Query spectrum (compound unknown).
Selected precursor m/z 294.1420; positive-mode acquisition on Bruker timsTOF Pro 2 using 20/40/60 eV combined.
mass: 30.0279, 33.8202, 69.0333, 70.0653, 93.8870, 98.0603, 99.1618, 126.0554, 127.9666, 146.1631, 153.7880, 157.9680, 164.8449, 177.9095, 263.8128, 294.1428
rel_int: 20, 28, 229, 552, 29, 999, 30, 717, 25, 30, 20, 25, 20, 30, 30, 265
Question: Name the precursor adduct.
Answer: [M+H]+
Question: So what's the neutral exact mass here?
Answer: 293.1351
Question: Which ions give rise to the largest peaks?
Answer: 126.0554 C6H8NO2+; 98.0603 C5H8NO+; 70.0653 C4H8N+; 69.0333 C4H5O+
Question: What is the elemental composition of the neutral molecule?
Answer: C12H18F3N3O2
Question: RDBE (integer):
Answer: 4
Question: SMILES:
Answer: FC(F)(F)C1CCC(N)CN1C(=O)CN1CCCC1=O
